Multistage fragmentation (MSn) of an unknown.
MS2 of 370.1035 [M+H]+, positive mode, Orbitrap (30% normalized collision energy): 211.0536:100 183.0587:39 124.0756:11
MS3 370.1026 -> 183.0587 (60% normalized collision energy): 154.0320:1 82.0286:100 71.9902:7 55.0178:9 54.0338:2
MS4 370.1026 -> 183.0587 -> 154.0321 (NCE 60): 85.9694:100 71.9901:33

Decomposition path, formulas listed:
C16H18F2N3O3S+ -(C8H7F2NO2)-> C8H11N2OS+ -(CH3N)-> C7H8NOS+
Question: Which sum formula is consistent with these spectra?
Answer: C16H17F2N3O3S
Question: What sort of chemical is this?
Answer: Benzenoids > Benzene and substituted derivatives > Anilides
Question: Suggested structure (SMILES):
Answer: CCCc1cc(=O)[nH]c(SCC(=O)Nc2ccc(OC(F)F)cc2)n1
Question: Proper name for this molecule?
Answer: MMP-9-IN-1
